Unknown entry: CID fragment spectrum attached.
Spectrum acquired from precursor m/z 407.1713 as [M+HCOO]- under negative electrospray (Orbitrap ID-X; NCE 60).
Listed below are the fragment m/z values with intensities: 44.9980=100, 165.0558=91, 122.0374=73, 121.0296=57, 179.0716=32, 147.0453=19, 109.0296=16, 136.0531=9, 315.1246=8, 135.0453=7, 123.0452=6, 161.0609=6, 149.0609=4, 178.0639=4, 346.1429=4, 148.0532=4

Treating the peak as [M+HCOO]- leaves a neutral of 407.1713 - 44.9982 = 362.1731 Da.
For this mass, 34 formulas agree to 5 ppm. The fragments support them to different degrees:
C16H22F4N4O +0.3 ppm, 100%
C20H26O6 +0.4 ppm, 100%
C14H19FN10O +1.0 ppm, 100%
C21H30OS2 -2.0 ppm, 100%
Coverage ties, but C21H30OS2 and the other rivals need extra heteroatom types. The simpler C20H26O6 is right (+0.4 ppm; RDBE 8).
Can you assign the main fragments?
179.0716 C10H11O3-, loss of C11H16O5
165.0558 C9H9O3-, loss of C12H18O5
147.0453 C9H7O2-, loss of C12H20O6
122.0374 C7H6O2-, loss of C14H21O6
121.0296 C7H5O2-, loss of C14H22O6
Natural-product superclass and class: Shikimates and Phenylpropanoids > Lignans
What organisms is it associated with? Vitis vinifera, Taxus wallichiana, Solanum lycopersicum and others
Final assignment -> Secoisolariciresinol, C20H26O6, COc1cc(CC(CO)C(CO)Cc2ccc(O)c(OC)c2)ccc1O
Stereochemistry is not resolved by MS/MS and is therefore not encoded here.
